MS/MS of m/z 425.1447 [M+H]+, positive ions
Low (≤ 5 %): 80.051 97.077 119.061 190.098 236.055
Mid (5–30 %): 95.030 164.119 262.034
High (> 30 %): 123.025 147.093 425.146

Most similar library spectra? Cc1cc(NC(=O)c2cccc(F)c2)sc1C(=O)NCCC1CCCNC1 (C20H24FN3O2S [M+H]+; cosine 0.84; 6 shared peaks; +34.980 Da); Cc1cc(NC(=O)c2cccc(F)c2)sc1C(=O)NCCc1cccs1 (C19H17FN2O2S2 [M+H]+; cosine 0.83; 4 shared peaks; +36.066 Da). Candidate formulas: C22H21FN4O2S (+1.2 ppm), C19H20ClF3N6 (-3.7 ppm), C14H26ClFN8S2 (-4.8 ppm), C19H27F3O3S2 (+4.8 ppm), C12H16F4N10O3 (+7.4 ppm); 224 CHNOPSFCl formulas within 10 ppm. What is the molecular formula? C22H21FN4O2S. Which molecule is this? N-[2-(2-cyclopropylpyrimidin-5-yl)ethyl]-5-(3-fluorobenzamido)-3-methylthiophene-2-carboxamide. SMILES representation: Cc1cc(NC(=O)c2cccc(F)c2)sc1C(=O)NCCc1cnc(C2CC2)nc1. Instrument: Bruker timsTOF Pro 2. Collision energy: stepped 20/40/60 eV. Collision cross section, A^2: 195.5.
